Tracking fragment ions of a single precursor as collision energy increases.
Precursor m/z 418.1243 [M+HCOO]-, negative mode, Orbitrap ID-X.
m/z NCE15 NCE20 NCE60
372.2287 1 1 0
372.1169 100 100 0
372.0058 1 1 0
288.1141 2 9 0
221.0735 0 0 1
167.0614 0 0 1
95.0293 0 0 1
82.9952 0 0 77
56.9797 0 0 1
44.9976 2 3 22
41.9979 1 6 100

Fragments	41.9979 CNO-
Formula	C19H20FN3O2S
Smiles	O=C(NC1CC2CC1N(C(=O)NCc1cccc(F)c1)C2)c1cccs1
Name	N-[(3-FLUOROPHENYL)METHYL]-6-(THIOPHENE-2-AMIDO)-2-AZABICYCLO[2.2.1]HEPTANE-2-CARBOXAMIDE
